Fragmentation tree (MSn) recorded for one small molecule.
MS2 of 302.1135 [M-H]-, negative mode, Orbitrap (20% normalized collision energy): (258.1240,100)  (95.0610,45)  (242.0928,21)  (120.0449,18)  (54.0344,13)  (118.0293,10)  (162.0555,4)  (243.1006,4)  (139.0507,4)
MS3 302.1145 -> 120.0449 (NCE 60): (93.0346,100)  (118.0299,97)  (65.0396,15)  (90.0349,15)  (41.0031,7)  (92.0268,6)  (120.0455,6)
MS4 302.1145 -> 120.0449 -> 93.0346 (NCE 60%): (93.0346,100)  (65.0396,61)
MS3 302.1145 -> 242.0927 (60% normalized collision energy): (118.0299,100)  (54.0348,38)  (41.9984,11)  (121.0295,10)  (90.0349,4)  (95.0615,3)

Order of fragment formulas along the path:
C15H16N3O4- -(C8H10N2O3)-> C7H6NO- -(CHN)-> C6H5O-
C15H16N3O4- -(C2H4O2)-> C13H12N3O2-
Question: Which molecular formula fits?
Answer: C15H17N3O4
Question: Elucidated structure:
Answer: COc1ccc(C(NC(=O)c2cc(C)nn2C)C(=O)O)cc1
